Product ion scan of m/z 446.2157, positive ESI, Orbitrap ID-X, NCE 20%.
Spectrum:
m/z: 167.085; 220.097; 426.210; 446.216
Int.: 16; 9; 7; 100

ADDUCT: [M+H]+
FORMULA: C23H26F3N5O
FRAGMENTS: 426.210 C23H26F2N5O+
SMILES: CC(C)(C)c1ccc2nnc(C3CCN(C(=O)Cc4cccc(C(F)(F)F)c4)CC3)n2n1
